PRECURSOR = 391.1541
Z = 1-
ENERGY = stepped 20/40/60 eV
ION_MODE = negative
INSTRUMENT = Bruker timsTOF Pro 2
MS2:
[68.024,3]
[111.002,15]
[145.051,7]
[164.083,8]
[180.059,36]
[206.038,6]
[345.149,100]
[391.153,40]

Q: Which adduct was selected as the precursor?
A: [M+HCOO]-
Q: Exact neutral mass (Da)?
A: 346.1560
Q: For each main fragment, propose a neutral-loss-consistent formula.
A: 345.149 C18H22ClN4O-; 180.059 C10H11ClN-; 111.002 C6H4Cl-
Q: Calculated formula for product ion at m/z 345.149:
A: C18H22ClN4O-
Q: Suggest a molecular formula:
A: C18H23ClN4O
Q: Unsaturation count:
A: 9
Q: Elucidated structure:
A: Cc1nn(C)cc1C(C)NC(=O)NC(c1ccc(Cl)cc1)C1CC1
